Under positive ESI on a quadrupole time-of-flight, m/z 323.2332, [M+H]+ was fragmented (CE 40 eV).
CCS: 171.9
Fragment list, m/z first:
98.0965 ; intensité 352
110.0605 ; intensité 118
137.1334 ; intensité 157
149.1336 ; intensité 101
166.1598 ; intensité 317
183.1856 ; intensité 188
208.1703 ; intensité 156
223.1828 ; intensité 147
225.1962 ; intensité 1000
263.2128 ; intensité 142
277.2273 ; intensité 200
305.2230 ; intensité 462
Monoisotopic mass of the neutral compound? 322.2256. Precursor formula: C18H31N2O3+. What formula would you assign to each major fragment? 305.2230 C18H29N2O2+; 277.2273 C17H29N2O+; 225.1962 C13H25N2O+; 208.1703 C13H22NO+; 183.1856 C11H23N2+; 166.1598 C11H20N+; 137.1334 C10H17+; 98.0965 C6H12N+. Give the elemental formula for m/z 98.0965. C6H12N+. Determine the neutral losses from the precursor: H2O (water) to 305.2230. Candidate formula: C18H30N2O3. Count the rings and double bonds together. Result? 5. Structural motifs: amide; alcohol; piperidine. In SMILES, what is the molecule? CC(=O)N1CCCCCC1C1CCN(C(=O)C2(O)CCC2)CC1.
